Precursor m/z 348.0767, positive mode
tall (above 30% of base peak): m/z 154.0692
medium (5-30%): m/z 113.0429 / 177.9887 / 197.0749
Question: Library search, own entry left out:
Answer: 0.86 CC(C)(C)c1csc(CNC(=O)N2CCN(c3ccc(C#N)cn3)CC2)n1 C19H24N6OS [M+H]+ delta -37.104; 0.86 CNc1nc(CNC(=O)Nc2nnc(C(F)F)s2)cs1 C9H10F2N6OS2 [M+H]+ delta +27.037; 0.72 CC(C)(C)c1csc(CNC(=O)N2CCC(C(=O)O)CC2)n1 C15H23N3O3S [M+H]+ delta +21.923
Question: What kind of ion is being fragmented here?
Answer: [M+H]+
Question: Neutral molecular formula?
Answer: C12H15F2N5OS2
Question: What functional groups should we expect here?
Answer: urea, thiazole
Question: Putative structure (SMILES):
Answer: CC(C)(C)c1csc(CNC(=O)Nc2nnc(C(F)F)s2)n1
Question: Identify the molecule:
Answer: 3-[(4-tert-butyl-1,3-thiazol-2-yl)methyl]-1-[5-(difluoromethyl)-1,3,4-thiadiazol-2-yl]urea
Question: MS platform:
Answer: Bruker timsTOF Pro 2
Question: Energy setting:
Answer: 40 eV
Question: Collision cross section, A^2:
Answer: 176.9
